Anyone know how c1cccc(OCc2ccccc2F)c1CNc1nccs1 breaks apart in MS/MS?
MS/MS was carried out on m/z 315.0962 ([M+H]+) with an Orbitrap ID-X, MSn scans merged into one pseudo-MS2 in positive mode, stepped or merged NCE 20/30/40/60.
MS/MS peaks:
+, <5%: 58.995, 89.038 [C7H5+], 91.054 [C7H7+], 165.070 [C13H9+], 196.068 [C14H9F+], 209.054
++, 5-30%: 57.013, 59.029, 63.023 [C5H3+], 101.017 [C3H5N2S+], 113.017 [C4H5N2S+], 315.096 [C17H16FN2OS+]
+++, >30%: 83.029, 109.045 [C7H6F+], 215.087 [C14H12FO+]
